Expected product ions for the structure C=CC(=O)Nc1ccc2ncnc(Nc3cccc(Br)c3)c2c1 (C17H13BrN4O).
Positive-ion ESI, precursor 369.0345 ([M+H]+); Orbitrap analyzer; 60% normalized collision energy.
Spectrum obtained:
tall (30-100%):
236.0822 / 289.1091 / 235.0983 / 261.1138 / 313.0089
medium (5-30%):
315.0245 / 316.0086 / 234.0907
